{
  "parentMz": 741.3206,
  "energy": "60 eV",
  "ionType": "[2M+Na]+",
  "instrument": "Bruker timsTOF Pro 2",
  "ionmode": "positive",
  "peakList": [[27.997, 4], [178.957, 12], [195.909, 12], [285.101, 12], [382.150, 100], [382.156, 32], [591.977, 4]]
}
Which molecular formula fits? C19H22FN3O3. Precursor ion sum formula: C38H44F2N6NaO6+. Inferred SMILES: CC(C)COc1ccc(C(=O)N(C)CC(=O)Nc2ccc(F)cc2)cn1.
